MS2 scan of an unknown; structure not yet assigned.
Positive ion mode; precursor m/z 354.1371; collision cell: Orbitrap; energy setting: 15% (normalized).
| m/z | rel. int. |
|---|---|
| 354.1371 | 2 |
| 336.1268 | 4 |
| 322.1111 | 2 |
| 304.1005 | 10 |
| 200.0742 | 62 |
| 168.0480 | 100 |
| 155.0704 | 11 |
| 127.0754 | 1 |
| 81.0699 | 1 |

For [M+H]+ the neutral molecule weighs 354.1371 - 1.0073 = 353.1298.
Elemental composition C17H23NO5S (+0.4 ppm, RDBE 7), picked from 35 formulas within 5 ppm.
The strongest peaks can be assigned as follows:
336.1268 C17H22NO4S+, loss of water (H2O)
304.1005 C16H18NO3S+, loss of CH6O2
200.0742 C9H14NO2S+, loss of C8H10O3
168.0480 C8H10NOS+, loss of C9H14O4
155.0704 C8H11O3+, loss of C9H13NO2S
Q: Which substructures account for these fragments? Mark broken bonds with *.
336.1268 *C(=O)C1CCCCC1C(=O)Nc1sc(CCC)cc1C(=O)OC
304.1005 *C(=O)c1cc(CCC)sc1NC(=O)C1CCCCC1C(*)=O
200.0742 *Nc1sc(CCC)cc1C(=O)OC
155.0704 *C(=O)C1CCCCC1C(=O)O
Compound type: Organoheterocyclic compounds > Thiophenes > Thiophene carboxylic acids and derivatives
This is 2-({[3-(methoxycarbonyl)-5-propylthien-2-yl]amino}carbonyl)cyclohexanecarboxylic acid (C17H23NO5S): CCCc1cc(C(=O)OC)c(NC(=O)C2CCCCC2C(=O)O)s1
